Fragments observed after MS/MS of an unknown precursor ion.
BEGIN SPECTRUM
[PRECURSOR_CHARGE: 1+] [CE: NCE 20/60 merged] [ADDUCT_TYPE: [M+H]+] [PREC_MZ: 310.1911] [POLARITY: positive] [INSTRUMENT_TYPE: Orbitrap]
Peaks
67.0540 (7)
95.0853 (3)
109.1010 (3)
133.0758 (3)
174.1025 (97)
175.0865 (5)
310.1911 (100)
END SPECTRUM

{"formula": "C19H23N3O", "class": "Organoheterocyclic compounds > Diazanaphthalenes > Benzodiazines", "smiles": "Cc1nc2ccc(NC(=O)CC3CC4CCC3C4)cc2nc1C", "name": "2-bicyclo[2.2.1]hept-2-yl-N-(2,3-dimethylquinoxalin-6-yl)acetamide"}
